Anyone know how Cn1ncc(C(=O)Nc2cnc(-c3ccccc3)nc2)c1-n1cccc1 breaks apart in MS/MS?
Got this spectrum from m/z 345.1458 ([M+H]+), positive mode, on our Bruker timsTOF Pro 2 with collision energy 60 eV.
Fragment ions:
(92.050, 290);(103.042, 221);(104.050, 297);(105.045, 161);(119.061, 391);(145.074, 116);(159.043, 138);(174.067, 999)
Collision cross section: 185.0
